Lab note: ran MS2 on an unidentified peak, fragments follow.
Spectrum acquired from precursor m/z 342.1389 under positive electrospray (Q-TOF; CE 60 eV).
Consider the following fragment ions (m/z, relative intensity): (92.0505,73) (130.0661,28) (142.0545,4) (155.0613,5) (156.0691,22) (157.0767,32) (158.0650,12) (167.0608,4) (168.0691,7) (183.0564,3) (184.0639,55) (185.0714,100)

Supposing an [M+H]+ ion, M works out to 342.1389 - 1.0073 = 341.1316 Da.
Mass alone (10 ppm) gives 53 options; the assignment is C17H19N5OS, error +1.7 ppm, RDBE 11.
Candidate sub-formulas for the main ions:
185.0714 C11H9N2O+, loss of C6H11N3S
168.0691 C11H8N2+, loss of C6H12N3OS
167.0608 C11H7N2+, loss of C6H13N3OS
157.0767 C10H9N2+, loss of C7H11N3OS
156.0691 C10H8N2+, loss of C7H12N3OS
155.0613 C10H7N2+, loss of C7H13N3OS
92.0505 C6H6N+, loss of C11H14N4OS
Structural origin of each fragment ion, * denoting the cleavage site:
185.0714 *C(=O)c1cccn1Cc1ccncc1
157.0767 *c1cccn1Cc1ccncc1
156.0691 *c1cccn1Cc1ccncc1
155.0613 *c1cccn1Cc1ccncc1
The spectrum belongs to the C17H19N5OS compound s1cc(CN(C)C)nc1NC(=O)c1cccn1Cc1ccncc1.
